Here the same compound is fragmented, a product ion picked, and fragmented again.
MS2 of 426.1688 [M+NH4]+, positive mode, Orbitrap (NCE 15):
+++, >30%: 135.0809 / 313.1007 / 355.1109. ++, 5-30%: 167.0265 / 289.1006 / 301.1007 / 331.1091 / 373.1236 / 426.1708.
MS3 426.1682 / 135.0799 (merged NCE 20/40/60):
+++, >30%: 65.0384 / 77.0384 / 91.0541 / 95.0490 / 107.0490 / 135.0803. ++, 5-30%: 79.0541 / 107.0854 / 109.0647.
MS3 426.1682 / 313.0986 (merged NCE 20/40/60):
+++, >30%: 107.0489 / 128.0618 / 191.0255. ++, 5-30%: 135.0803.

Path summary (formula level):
C21H29ClNO6+, minus C12H18ClNO5 gives C9H11O+
C21H29ClNO6+, minus C2H11NO4 gives C19H18ClO2+
So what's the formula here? C21H25ClO6. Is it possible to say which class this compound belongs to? Organooxygen compounds / Carbohydrates and carbohydrate conjugates. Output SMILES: CCOc1ccc(Cc2cc(C3OC(CO)C(O)C(O)C3O)ccc2Cl)cc1. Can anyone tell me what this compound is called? Dapagliflozin.
